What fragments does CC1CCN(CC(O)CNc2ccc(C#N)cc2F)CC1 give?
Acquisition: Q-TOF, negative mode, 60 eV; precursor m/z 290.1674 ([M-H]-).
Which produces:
high (over 30%): 100.020
mid (5 to 30%): 74.006,120.025 [C7H3FN-],135.037 [C7H4FN2-]
low (up to 5%): 74.004,102.035 [C7H4N-],115.031 [C7H3N2-]
Ion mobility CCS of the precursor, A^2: 176.2
